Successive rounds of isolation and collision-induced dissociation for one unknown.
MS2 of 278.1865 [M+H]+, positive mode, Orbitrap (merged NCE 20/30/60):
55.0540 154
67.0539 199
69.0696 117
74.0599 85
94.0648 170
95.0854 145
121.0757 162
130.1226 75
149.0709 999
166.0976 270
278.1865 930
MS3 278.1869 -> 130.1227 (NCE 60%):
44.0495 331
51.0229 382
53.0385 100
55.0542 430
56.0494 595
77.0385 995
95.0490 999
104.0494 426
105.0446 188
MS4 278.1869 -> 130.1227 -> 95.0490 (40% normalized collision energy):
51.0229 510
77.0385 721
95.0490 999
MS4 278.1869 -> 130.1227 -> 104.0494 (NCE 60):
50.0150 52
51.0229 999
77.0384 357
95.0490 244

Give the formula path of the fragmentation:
C15H24N3O2+ -(C8H8N2O)-> C7H16NO+ -(CH9N)-> C6H7O+
C15H24N3O2+ -(C8H8N2O)-> C7H16NO+ -(H10O)-> C7H6N+
Molecular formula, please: C15H23N3O2
Structure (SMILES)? CC(C)c1ncncc1C(=O)NC1CCOC(C)(C)C1
